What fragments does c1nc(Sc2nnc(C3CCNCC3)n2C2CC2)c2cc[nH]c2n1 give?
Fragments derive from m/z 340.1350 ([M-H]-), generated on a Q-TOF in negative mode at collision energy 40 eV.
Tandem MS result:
**abundant** 226.109	299.094
**less abundant** 126.013	159.067	270.080	299.108	340.140
**low abundance** 215.039
CCS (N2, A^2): 190.0
